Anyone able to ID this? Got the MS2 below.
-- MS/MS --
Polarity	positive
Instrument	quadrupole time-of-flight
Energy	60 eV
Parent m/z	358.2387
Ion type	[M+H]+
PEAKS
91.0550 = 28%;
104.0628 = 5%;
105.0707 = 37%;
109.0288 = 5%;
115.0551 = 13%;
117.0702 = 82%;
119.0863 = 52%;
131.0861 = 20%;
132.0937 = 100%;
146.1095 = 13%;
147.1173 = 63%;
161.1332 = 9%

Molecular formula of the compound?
C22H31NO3
Connectivity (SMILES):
CC(C)(C)c1ccc(CC2(C)CCCN2C(=O)CC2COC(=O)C2)cc1
Which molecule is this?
4-(2-{2-[(4-tert-butylphenyl)methyl]-2-methylpyrrolidin-1-yl}-2-oxoethyl)oxolan-2-one
